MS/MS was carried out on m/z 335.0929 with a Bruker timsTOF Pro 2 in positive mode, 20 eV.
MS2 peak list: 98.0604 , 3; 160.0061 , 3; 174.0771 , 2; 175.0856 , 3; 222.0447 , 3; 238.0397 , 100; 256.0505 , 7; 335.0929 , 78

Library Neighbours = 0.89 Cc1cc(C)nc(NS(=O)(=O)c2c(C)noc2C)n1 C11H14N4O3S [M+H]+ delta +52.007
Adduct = [M+H]+
Formula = C13H14N6O3S
Rdbe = 10
Groups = sulfonamide, pyrazole, pyrimidine
Smiles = n1cc(-c2ccnc(NS(=O)(=O)c3c(C)noc3C)n2)cn1C
